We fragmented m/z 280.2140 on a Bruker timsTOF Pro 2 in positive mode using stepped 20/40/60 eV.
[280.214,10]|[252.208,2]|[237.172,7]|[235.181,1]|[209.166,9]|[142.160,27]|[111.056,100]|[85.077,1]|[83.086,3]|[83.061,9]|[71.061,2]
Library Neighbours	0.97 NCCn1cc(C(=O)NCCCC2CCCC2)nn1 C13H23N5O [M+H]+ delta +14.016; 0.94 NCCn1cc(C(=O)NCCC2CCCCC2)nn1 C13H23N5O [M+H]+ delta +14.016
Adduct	[M+H]+
Formula	C14H25N5O
Precursor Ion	C14H26N5O+
Fragments	237.172 C12H21N4O+, 142.160 C9H20N+, 83.086 C6H11+
Name	1-(2-aminoethyl)-N-(3-cyclohexylpropyl)-1H-1,2,3-triazole-4-carboxamide
Smiles	NCCn1cc(C(=O)NCCCC2CCCCC2)nn1
